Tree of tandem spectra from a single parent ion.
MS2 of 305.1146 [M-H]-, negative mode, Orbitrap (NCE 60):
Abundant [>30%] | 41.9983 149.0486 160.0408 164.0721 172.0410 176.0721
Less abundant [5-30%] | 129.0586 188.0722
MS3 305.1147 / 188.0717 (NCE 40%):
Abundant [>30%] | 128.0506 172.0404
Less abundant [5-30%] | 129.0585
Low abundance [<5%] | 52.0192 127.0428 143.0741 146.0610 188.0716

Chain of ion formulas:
C15H17N2O5-, minus C4H7NO3 gives C11H10NO2-
Formula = C15H18N2O5
Smiles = O=C1Nc2ccc(C(=O)OC)cc2CCC1NC(=O)C(C)O
